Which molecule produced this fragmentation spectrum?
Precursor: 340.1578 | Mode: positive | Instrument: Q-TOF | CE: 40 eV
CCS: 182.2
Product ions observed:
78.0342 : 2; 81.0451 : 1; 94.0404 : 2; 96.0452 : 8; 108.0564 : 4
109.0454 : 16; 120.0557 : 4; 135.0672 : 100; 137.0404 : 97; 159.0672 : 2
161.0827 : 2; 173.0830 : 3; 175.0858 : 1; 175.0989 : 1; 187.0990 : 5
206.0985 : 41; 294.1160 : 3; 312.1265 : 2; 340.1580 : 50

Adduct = [M+H]+
Formula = C18H18FN5O
Smiles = Cc1c(F)cccc1C(=O)N1CCC(Nc2ccc3nccn3n2)C1
